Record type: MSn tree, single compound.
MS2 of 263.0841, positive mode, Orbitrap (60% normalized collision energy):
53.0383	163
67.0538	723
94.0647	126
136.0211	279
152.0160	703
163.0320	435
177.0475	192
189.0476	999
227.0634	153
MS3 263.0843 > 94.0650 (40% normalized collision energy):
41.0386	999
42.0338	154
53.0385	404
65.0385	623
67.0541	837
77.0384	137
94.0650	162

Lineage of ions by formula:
C13H15N2O2S+ -(C7H7NO2S)-> C6H8N+
adduct: [M+H]+
formula: C13H14N2O2S
smiles: O=C(O)C1CCCN(c2nc3ccccc3s2)C1
